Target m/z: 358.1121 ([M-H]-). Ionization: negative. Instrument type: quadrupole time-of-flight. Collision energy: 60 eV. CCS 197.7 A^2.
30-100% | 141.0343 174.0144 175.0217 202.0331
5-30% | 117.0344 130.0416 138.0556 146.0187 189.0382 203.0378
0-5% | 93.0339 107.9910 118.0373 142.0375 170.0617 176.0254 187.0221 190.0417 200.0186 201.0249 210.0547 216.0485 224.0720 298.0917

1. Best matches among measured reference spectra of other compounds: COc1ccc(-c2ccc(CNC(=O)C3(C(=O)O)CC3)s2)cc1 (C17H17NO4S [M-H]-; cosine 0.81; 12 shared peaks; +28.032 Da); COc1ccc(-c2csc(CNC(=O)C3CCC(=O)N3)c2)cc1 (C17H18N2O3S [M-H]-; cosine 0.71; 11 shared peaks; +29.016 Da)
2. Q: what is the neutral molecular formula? C19H21NO4S
3. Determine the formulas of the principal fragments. 202.0331 C11H8NOS-, 200.0186 C11H6NOS-, 189.0382 C11H9OS-, 174.0144 C10H6OS-, 146.0187 C9H6S-, 138.0556 C7H8NO2-
4. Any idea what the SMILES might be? c1(-c2ccc(CNC(=O)C3CCC(C(=O)O)C3)s2)ccc(OC)cc1
